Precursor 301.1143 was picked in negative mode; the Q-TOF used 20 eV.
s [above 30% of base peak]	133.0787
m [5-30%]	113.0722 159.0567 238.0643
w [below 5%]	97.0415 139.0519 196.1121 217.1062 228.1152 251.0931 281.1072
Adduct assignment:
[M-H]-
Formulas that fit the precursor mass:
C12H19FN4O2S (+1.0 ppm), C20H15FN2 (-1.2 ppm), C11H24ClFN2O2S (-5.1 ppm); 40 CHNOPSFCl formulas within 10 ppm
MolecularFormula:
C12H19FN4O2S
Major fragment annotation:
238.0643 C10H12N3O2S-; 133.0787 C5H10FN2O-; 113.0722 C5H9N2O-
Which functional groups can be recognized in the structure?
amide, urea, thiazole
Elucidated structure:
CCC(NC(=O)NC(C)C(=O)NCCF)c1nccs1
